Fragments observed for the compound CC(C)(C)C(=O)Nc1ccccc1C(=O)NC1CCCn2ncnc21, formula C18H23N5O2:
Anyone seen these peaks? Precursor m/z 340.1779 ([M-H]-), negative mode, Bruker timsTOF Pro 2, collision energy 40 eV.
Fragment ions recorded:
68.024, 9%
92.050, 10%
95.036, 3%
100.076, 3%
101.060, 6%
109.051, 4%
120.056, 3%
176.108, 100%
201.103, 42%
204.104, 2%
219.113, 18%
221.140, 3%
295.156, 3%
340.176, 44%
Collision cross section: 192.5
